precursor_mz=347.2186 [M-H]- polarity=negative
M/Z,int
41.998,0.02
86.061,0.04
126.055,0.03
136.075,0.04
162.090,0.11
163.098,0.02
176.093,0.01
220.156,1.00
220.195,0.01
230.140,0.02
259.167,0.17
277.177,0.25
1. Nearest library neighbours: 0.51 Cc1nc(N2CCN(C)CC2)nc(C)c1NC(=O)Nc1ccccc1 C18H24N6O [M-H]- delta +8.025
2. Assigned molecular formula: C17H28N6O2
3. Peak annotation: 277.177 C13H21N6O-; 259.167 C13H19N6-; 220.156 C11H18N5-; 162.090 C8H10N4-; 136.075 C6H8N4-; 126.055 C6H8NO2-; 86.061 C4H8NO-
4. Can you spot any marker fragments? 41.998 = cyanate
5. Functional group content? amide; tertiary amine; piperazine; pyrimidine
6. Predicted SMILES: CCCC(=O)NCC(=O)Nc1c(C)nc(N2CCN(C)CC2)nc1C
7. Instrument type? Orbitrap ID-X
8. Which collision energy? NCE 60%
